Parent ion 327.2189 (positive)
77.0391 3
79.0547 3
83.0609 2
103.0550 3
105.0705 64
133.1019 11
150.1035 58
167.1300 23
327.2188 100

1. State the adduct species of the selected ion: [M+H]+
2. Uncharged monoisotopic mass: 326.2107
3. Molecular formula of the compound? C19H26N4O
4. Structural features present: amide; benzene ring
5. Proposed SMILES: CCc1nc2n(n1)CCCC2NC(=O)C(C)Cc1ccc(C)cc1
6. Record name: N-{2-ethyl-5H,6H,7H,8H-[1,2,4]triazolo[1,5-a]pyridin-8-yl}-2-methyl-3-(4-methylphenyl)propanamide
7. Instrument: Bruker timsTOF Pro 2
8. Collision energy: stepped 20/40/60 eV
9. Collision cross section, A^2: 173.9
